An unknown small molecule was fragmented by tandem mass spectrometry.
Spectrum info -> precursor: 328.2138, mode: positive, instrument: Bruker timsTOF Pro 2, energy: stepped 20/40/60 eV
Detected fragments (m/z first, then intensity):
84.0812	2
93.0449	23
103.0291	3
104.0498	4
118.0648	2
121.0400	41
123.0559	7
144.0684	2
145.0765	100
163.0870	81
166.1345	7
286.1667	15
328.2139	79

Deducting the [M+H]+ adduct from the precursor gives 328.2138 - 1.0073 = 327.2065 Da.
The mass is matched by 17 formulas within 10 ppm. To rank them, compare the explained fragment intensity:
C18H25N5O +1.9 ppm, 100%
C15H26FN5O2 -1.6 ppm, 59%
C16H30N3O2P -3.2 ppm, 59%
C18H25N5O explains the most fragment signal, so it is taken as the formula (+1.9 ppm, 9 rings plus double bonds).
Working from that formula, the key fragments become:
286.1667 C15H20N5O+, loss of propene (C3H6)
166.1345 C9H16N3+, loss of C9H10N2O
163.0870 C9H11N2O+, loss of C9H15N3
145.0765 C9H9N2+, loss of C9H17N3O
123.0559 C6H7N2O+, loss of C12H19N3
121.0400 C6H5N2O+, loss of C12H21N3
104.0498 C7H6N+, loss of C11H20N4O
103.0291 C6H3N2+, loss of C12H23N3O
93.0449 C5H5N2+, loss of C13H21N3O
Annotated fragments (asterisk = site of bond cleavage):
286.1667 *Nc1ncccc1C(=O)N1CCC(c2c[nH]nc2C)CC1
166.1345 *N1CCC(c2c[nH]nc2C)CC1
163.0870 *C(=O)c1cccnc1NC(C)C
123.0559 *Nc1ncccc1C(*)=O
Candidate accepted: Cc1n[nH]cc1C1CCN(C(=O)c2cccnc2NC(C)C)CC1, C18H25N5O.
